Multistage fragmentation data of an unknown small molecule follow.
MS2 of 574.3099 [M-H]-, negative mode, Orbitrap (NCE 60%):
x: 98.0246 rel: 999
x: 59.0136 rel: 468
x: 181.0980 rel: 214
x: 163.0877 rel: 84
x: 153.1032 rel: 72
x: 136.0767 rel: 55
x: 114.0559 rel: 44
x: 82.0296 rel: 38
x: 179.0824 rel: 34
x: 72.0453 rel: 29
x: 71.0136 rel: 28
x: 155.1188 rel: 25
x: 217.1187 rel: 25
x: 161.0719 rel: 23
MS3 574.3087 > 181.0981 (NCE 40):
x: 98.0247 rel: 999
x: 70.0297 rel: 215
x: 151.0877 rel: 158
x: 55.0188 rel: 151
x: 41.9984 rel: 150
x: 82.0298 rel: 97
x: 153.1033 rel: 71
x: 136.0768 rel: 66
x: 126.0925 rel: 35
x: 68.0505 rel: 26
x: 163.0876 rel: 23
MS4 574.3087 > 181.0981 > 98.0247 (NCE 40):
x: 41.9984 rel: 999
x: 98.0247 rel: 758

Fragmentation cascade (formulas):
C25H44N5O10- -(C16H31N3O8)-> C9H13N2O2- -(C5H9N)-> C4H4NO2-
1. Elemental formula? C25H45N5O10
2. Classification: Fatty Acyls / Fatty amides
3. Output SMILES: CC(=O)N(O)CCCCCNC(=O)CCC(=O)N(O)CCCCCNC(=O)CCC(=O)N(O)CCCCC(=O)O
4. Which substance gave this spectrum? MFO-1
